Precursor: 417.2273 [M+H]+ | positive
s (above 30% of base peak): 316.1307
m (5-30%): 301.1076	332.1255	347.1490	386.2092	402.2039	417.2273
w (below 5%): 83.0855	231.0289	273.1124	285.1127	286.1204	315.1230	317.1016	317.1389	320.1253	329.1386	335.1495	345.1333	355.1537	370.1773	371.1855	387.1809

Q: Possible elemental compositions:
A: C24H32O6 (+0.3 ppm), C14H30F2N6O6 (+1.3 ppm), C17H32N6O4S (-1.3 ppm), C17H38ClN2O5P (-1.6 ppm), C23H27F3N4 (+3.0 ppm); 48 CHNOPSFCl formulas within 5 ppm
Q: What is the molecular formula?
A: C24H32O6
Q: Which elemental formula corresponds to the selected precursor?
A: C24H33O6+
Q: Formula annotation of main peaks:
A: 402.2039 C23H30O6+; 386.2092 C23H30O5+; 370.1773 C22H26O5+; 347.1490 C19H23O6+; 332.1255 C18H20O6+; 316.1307 C18H20O5+; 315.1230 C18H19O5+; 301.1076 C17H17O5+
Q: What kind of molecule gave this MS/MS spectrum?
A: Hydrolyzable tannins
Q: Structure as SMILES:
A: COc1cc2c(c(OC)c1OC)-c1c(cc(OC)c(OC)c1OC)CC(C)C(C)C2
Q: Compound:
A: schisandrin A
Q: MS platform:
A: Orbitrap ID-X
Q: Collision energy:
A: 30% (normalized)
